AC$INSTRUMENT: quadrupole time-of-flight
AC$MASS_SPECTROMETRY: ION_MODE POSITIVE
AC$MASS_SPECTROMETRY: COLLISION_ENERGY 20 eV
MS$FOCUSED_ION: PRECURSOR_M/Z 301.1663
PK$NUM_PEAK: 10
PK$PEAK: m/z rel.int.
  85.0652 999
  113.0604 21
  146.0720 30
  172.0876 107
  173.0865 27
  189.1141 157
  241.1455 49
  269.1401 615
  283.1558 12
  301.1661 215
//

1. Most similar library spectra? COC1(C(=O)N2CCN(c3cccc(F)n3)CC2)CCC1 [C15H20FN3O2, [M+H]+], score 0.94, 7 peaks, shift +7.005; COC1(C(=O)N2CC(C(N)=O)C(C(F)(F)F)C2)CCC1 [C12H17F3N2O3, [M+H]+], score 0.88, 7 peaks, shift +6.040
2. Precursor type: [M+H]+
3. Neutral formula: C16H20N4O2
4. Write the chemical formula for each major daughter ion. 269.1401 C15H17N4O+; 241.1455 C14H17N4+; 189.1141 C10H13N4+; 172.0876 C10H10N3+; 85.0652 C5H9O+
5. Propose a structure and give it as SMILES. C1CN(C(=O)C2(OC)CCC2)CCN1c1cccc(C#N)n1
